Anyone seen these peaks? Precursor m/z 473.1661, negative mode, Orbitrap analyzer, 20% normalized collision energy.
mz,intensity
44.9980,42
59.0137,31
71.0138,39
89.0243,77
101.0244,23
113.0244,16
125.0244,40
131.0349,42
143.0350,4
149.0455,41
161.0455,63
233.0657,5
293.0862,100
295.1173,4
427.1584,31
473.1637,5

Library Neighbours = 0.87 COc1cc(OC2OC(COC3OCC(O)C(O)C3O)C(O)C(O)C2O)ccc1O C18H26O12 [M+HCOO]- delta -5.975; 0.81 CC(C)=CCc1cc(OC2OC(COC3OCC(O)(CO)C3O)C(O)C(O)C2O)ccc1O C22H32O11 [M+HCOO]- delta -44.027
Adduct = [M+HCOO]-
Formula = C20H28O10
Precursor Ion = C21H29O12-
Fragments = 161.0455 C6H9O5-; 89.0243 C3H5O3-; 44.9980 CHO2-
Class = Fatty acyl glycosides
Np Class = Shikimates and Phenylpropanoids / Phenylpropanoids (C6-C3) / Cinnamic acids and derivatives
Name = Rosarin
Smiles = OCC1OC(OCC2OC(OCC=Cc3ccccc3)C(O)C(O)C2O)C(O)C1O
Main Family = Crassulaceae
